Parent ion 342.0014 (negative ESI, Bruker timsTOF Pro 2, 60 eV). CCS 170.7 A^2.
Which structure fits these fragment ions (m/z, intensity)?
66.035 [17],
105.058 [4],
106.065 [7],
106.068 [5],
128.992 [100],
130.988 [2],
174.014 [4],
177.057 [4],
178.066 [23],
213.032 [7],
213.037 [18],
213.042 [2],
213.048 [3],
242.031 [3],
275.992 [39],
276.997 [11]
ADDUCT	[M-H]-
NEUTRAL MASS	343.0081
PRECURSOR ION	C14H10ClFNO4S-
FORMULA	C14H11ClFNO4S
RDBE	9
GROUPS	carboxylic acid, aniline nitrogen, sulfonamide, benzene ring, aryl fluoride, aryl chloride
SMILES	O=C(O)Cc1cccc(NS(=O)(=O)c2cc(Cl)ccc2F)c1
NAME	2-[3-(5-chloro-2-fluorobenzenesulfonamido)phenyl]acetic acid
